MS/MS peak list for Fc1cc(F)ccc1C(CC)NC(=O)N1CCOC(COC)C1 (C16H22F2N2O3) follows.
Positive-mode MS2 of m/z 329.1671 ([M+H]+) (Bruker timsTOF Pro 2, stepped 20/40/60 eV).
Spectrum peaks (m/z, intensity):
5-30%:
74.0604 [C3H8NO+],100.0762 [C5H10NO+],155.0675 [C9H9F2+],158.0819 [C7H12NO3+],175.1088 [C7H15N2O3+],329.1683 [C16H23F2N2O3+]
above 30% of base peak:
127.0363 [C7H5F2+],132.1025 [C6H14NO2+]
Collision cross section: 171.3
